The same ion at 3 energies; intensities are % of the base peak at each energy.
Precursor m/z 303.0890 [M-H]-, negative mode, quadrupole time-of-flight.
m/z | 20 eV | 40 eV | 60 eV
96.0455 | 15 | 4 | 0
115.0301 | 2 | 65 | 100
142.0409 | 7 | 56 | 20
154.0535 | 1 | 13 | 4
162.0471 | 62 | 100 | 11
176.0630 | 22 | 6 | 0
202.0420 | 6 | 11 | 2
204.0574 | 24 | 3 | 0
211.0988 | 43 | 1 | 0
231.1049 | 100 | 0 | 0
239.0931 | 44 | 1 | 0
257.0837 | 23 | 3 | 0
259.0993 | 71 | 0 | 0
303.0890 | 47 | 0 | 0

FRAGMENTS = 259.0993 C13H12FN4O-, 257.0837 C13H10FN4O-, 239.0931 C13H11N4O-, 231.1049 C12H12FN4-, 211.0988 C12H11N4-, 204.0574 C10H7FN3O-, 202.0420 C10H5FN3O-, 162.0471 C8H5FN3-
FORMULA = C14H13FN4O3
SMILES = c1(-n2cncn2)ccc(C(=O)N(CC(=O)O)C2CC2)cc1F
